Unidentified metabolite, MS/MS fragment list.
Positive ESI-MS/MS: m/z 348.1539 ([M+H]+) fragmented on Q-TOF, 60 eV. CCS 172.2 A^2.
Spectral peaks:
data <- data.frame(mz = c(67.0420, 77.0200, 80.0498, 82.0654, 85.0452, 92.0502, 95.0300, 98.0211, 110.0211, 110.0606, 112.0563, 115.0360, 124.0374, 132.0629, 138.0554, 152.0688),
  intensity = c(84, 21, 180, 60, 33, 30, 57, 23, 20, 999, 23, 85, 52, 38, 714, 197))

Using [M+H]+, the arithmetic 348.1539 - 1.0073 gives 347.1466 Da for M.
Formula: C15H20F3N3O3, +2.7 ppm, RDBE 6 (one of 62 candidates at 10 ppm).
Assign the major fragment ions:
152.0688 C6H9F3N+, loss of C9H12N2O3
138.0554 C7H8NO2+, loss of C8H13F3N2O
110.0606 C6H8NO+, loss of C9H13F3N2O2
80.0498 C5H6N+, loss of C10H15F3N2O3
67.0420 C4H5N+, loss of C11H16F3N2O3
Candidate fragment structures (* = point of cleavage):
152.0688 *C1CCC(C(F)(F)F)N(*)C1
138.0554 *C(=O)c1coc(CCC)n1
110.0606 *c1coc(CCC)n1
Identified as c1(CCC)nc(C(=O)N2CC(NC(C)=O)CCC2C(F)(F)F)co1 (molecular formula C15H20F3N3O3).
